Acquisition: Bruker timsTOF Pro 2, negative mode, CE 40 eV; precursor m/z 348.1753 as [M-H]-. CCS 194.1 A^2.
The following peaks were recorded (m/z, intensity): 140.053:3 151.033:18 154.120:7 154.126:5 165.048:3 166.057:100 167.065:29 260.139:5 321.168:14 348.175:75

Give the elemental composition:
C18H27N3O2S
Give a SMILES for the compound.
CC1(C)CCc2sc(NC(=O)N3CC(C)(C)C3C3CCCO3)nc21
